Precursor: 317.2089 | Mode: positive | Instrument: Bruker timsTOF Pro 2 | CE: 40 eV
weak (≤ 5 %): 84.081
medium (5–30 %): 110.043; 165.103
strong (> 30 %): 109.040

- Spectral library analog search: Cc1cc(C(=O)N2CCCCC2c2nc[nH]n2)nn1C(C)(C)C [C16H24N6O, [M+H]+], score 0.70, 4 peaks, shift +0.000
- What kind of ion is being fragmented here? [M+H]+
- Identify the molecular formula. C16H24N6O
- Formula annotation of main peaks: 165.103 C9H13N2O+, 109.040 C5H5N2O+
- Structure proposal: Cc1nn(C(C)(C)C)cc1C(=O)N1CCCC(n2ccnn2)C1
- Molecule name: 1-(1-tert-butyl-3-methyl-1H-pyrazole-4-carbonyl)-3-(1H-1,2,3-triazol-1-yl)piperidine
